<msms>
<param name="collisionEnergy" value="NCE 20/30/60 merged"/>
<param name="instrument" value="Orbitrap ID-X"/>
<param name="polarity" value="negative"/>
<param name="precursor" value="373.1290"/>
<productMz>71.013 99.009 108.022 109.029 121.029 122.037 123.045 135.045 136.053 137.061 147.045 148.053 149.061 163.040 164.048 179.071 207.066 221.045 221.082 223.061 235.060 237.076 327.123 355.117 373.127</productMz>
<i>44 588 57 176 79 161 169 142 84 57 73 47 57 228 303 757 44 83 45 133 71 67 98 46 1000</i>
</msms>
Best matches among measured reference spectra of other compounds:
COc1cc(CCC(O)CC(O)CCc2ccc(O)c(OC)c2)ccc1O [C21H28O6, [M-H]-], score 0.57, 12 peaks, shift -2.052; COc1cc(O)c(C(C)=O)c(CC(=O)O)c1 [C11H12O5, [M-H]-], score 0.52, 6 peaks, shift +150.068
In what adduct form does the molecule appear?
[M-H]-
Best-fit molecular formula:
C20H22O7
Peak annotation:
179.071 C10H11O3-, 164.048 C9H8O3-, 163.040 C9H7O3-, 135.045 C8H7O2-, 123.045 C7H7O2-, 122.037 C7H6O2-, 109.029 C6H5O2-, 99.009 C4H3O3-
NP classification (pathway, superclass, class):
Shikimates and Phenylpropanoids; Lignans; Dibenzylbutyrolactone lignans
Which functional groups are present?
lactone, phenol, alcohol, methoxy, benzene ring
Structure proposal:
COc1cc(CC2COC(=O)C2(O)Cc2ccc(O)c(OC)c2)ccc1O
Isolated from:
Wikstroemia indica, Trachelospermum axillare, Bupleurum salicifolium and others
